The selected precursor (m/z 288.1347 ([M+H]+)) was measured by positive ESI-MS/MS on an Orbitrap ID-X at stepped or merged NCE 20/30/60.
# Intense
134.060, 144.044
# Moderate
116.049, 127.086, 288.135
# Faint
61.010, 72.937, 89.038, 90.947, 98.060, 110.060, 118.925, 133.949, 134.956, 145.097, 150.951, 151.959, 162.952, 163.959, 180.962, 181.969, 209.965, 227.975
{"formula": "C15H17N3O3", "name": "4-hydroxy-1-(1H-indole-7-carbonyl)piperidine-4-carboxamide", "smiles": "NC(=O)C1(O)CCN(C(=O)c2cccc3cc[nH]c23)CC1"}
